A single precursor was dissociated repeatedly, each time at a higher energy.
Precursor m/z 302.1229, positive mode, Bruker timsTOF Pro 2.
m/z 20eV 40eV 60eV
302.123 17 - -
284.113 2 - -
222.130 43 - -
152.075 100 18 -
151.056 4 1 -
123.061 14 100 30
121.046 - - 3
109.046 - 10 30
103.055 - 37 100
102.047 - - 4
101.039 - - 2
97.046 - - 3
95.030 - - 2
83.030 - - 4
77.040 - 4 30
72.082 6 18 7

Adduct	[M+H]+
Formula	C14H20FNO3S
Smiles	CC(C)(CNC(=O)CCc1cccc(F)c1)S(C)(=O)=O
Name	3-(3-fluorophenyl)-N-(2-methanesulfonyl-2-methylpropyl)propanamide
